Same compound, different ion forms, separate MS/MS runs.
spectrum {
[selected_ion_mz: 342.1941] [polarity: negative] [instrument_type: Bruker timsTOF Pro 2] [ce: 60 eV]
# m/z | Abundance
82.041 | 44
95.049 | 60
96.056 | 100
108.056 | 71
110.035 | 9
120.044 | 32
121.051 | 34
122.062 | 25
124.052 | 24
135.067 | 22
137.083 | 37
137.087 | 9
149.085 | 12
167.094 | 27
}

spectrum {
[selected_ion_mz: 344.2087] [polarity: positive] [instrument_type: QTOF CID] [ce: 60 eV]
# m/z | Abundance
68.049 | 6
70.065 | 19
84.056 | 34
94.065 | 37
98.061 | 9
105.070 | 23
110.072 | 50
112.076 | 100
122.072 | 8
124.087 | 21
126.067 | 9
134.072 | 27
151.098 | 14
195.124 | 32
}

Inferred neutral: 343.2014 from 342.1941 as [M-H]-, 343.2014 from 344.2087 as [M+H]+
formula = C18H25N5O2
fragments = from the [M+H]+ precursor, 195.124 C9H15N4O+; 112.076 C6H10NO+; 110.072 C5H8N3+; 94.065 C6H8N+; 84.056 C3H6N3+
smiles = Cc1n[nH]c(C2CN(C(C)C(=O)NCCc3ccccc3)CCO2)n1
